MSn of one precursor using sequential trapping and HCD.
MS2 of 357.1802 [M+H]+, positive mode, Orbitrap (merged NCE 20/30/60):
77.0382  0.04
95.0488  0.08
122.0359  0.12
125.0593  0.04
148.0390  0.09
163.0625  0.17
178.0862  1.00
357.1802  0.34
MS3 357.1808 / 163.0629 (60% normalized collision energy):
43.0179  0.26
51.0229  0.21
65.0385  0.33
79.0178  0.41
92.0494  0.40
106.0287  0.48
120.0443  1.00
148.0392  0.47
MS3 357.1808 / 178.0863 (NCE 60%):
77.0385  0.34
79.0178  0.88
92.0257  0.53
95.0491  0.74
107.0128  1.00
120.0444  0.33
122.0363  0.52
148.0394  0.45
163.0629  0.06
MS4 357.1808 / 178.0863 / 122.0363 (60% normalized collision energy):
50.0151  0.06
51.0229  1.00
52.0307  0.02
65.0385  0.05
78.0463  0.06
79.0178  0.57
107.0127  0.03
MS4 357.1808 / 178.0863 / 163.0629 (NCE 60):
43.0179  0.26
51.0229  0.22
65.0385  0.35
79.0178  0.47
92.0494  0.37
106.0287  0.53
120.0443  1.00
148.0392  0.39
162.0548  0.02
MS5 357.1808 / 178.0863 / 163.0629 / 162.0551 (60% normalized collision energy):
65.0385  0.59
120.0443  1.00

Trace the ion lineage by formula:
C20H25N2O4+, minus C11H16NO2 gives C9H9NO2+
C20H25N2O4+, minus C10H13NO2 gives C10H12NO2+, minus C3H6N gives C7H6O2+
C20H25N2O4+, minus C10H13NO2 gives C10H12NO2+, minus CH3 gives C9H9NO2+, minus H gives C9H8NO2+
- What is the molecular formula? C20H24N2O4
- Please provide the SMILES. COc1ccc(C(C)=NN=C(C)c2ccc(OC)cc2OC)c(OC)c1
